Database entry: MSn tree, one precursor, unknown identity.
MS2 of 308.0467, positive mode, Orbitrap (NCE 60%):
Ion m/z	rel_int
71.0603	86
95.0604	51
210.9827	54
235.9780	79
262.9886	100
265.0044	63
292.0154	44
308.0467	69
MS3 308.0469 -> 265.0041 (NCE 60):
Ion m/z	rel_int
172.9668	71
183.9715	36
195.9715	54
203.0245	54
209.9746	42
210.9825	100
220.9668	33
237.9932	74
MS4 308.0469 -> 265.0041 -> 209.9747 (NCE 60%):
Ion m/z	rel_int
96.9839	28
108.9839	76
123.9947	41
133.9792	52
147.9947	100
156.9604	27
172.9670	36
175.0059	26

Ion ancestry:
C13H12Cl2N5+ -(C2H5N)-> C11H7Cl2N4+
{"adduct": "[M+H]+", "formula": "C13H11Cl2N5", "smiles": "CN(C)c1ncnc2c1cnn2-c1ccc(Cl)c(Cl)c1"}
